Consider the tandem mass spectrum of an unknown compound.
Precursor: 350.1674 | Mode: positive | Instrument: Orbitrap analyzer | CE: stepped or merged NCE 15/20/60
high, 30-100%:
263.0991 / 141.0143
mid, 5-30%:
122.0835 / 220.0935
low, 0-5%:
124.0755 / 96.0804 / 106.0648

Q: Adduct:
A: [M+H]+
Q: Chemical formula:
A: C18H21F2N3O2
Q: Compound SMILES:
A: Cn1cccc1C(CNC(=O)c1c(F)cccc1F)N1CCOCC1
